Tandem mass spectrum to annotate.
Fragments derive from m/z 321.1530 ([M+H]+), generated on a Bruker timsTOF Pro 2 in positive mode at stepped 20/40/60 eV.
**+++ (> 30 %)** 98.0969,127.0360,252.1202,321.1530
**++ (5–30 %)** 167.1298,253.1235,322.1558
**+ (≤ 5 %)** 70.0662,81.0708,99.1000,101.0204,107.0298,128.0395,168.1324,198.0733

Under [M+H]+, neutral M equals 321.1530 - 1.0073 = 320.1457 Da.
Accurate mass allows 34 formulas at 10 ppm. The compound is C16H18F2N4O (+2.7 ppm, 9 rings plus double bonds).
Formulas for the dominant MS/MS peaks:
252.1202 C14H16F2NO+, loss of C2H3N3
127.0360 C7H5F2+, loss of C9H14N4O
98.0969 C6H12N+, loss of C10H7F2N3O
Pieces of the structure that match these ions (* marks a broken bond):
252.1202 *CC1CCCN(C(=O)Cc2c(F)cccc2F)C1
127.0360 *Cc1c(F)cccc1F
98.0969 *CC1CCCN(*)C1
This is 2-(2,6-difluorophenyl)-1-{3-[(1H-1,2,4-triazol-1-yl)methyl]piperidin-1-yl}ethan-1-one (C16H18F2N4O): O=C(Cc1c(F)cccc1F)N1CCCC(Cn2cncn2)C1
